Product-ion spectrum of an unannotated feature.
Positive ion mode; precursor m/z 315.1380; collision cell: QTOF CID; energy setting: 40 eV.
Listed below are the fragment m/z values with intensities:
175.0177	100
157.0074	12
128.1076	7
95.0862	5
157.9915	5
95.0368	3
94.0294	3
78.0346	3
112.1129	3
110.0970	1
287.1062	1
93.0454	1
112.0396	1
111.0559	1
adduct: [M+H]+
fragments: 157.9915 C5H4NO3S+, 157.0074 C5H5N2O2S+, 128.1076 C7H14NO+, 95.0862 C7H11+, 95.0368 C5H5NO+, 94.0294 C5H4NO+
formula: C14H22N2O4S
rdbe: 5
groups: alcohol; sulfonamide; pyridine
name: 6-ethoxy-N-[(1r,4r)-4-(hydroxymethyl)cyclohexyl]pyridine-3-sulfonamide
smiles: CCOc1ccc(S(=O)(=O)NC2CCC(CO)CC2)cn1
